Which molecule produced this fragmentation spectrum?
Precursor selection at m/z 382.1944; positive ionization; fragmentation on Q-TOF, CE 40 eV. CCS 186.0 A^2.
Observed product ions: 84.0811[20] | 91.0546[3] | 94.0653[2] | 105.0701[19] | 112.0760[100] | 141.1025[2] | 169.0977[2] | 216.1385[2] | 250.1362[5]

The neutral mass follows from [M+H]+ as 382.1944 - 1.0073 = 381.1871 Da.
Accurate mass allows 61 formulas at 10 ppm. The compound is C19H25F2N3O3 (+1.9 ppm, 8 rings plus double bonds).
Proposed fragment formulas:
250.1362 C10H18F2N3O2+, loss of C9H8O
112.0760 C6H10NO+, loss of C13H16F2N2O2
105.0701 C8H9+, loss of C11H17F2N3O3
84.0811 C5H10N+, loss of C14H16F2N2O3; tetrahydropyridinium (piperidine type)
Note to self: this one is O=C(CNC(=O)C1CCN(C(=O)CCc2ccccc2)CC1)NCC(F)F, C19H25F2N3O3.
